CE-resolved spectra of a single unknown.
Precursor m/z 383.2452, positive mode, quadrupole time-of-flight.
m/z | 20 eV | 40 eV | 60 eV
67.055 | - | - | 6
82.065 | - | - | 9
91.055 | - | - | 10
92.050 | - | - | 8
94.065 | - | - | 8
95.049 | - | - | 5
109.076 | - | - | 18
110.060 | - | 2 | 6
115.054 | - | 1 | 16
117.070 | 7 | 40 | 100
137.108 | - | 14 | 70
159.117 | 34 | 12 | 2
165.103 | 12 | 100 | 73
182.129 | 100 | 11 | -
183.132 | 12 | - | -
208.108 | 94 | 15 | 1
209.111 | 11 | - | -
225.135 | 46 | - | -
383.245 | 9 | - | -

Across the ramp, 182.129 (C9H16N3O+) is the base peak at the low end and 117.070 (C9H9+) at the high end.
1. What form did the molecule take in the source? [M+H]+
2. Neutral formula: C22H30N4O2
3. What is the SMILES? CCc1n[nH]c(=O)c(CNC(=O)NC2c3ccccc3CCCC2C)c1CC
